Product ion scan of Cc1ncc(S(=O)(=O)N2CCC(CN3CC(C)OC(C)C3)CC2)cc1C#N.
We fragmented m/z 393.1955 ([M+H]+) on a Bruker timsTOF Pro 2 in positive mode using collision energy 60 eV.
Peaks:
mz,intensity,formula
117.0450,100,C7H5N2+
90.0342,25,C6H4N+
128.1073,15,C7H14NO+
96.0813,13,C6H10N+
97.0886,13,C6H11N+
82.0655,11,C5H8N+
98.0964,8,C6H12N+
181.0060,5,C7H5N2O2S+
278.0965,3,C13H16N3O2S+
136.1127,3,C9H14N+
110.0969,3,C7H12N+
94.0650,3,C6H8N+
70.0655,2,C4H8N+
68.0502,2,C4H6N+
69.0703,2,C5H9+
